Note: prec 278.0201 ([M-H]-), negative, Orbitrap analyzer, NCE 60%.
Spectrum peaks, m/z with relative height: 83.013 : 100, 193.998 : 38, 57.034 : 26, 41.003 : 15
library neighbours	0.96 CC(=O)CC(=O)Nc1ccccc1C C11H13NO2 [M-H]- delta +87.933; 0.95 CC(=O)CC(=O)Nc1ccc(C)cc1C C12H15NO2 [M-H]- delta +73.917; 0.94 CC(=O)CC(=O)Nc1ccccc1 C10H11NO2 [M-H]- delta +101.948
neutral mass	279.0274
formula	C11H9ClF3NO2
class	Trifluoromethylbenzenes
name	Fasentin
smiles	CC(=O)CC(=O)Nc1ccc(Cl)c(C(F)(F)F)c1
